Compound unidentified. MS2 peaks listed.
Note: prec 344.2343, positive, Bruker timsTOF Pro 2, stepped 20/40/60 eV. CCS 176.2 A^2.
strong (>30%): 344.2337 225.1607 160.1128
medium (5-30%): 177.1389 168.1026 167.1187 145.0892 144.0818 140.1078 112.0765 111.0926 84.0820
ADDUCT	[M+H]+
NEUTRAL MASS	343.2260
PRECURSOR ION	C20H30N3O2+
FRAGMENTS	225.1607 C12H21N2O2+, 160.1128 C11H14N+, 145.0892 C10H11N+, 112.0765 C6H10NO+, 84.0820 C5H10N+
DIAGNOSTIC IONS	84.0820 = tetrahydropyridinium (piperidine type)
FORMULA	C20H29N3O2
RDBE	8
GROUPS	amide; aniline nitrogen; benzene ring; piperidine
SMILES	C1c2ccccc2N(C)CC(C)N1C(=O)C1CCCN(C(=O)CC)C1
